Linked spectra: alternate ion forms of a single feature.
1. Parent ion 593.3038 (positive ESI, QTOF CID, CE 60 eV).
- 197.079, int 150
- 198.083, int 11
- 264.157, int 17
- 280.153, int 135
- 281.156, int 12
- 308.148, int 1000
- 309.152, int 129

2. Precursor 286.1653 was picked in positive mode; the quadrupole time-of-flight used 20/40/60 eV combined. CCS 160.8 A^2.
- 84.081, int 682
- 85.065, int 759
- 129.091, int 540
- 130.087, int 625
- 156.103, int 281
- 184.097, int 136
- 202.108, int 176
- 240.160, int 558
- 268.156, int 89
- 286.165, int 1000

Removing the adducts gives 285.1573 from 593.3038 as [2M+Na]+, 285.1580 from 286.1653 as [M+H]+.
Question: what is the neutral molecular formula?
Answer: C14H23NO5
Question: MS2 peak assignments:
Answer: from the [2M+Na]+ precursor, 308.148 C14H23NNaO5+; 280.153 C13H23NNaO4+
Question: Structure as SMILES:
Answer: CC(OCC1CCCO1)C(=O)N1CCCC1(C)C(=O)O
Question: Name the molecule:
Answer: 2-methyl-1-{2-[(oxolan-2-yl)methoxy]propanoyl}pyrrolidine-2-carboxylic acid
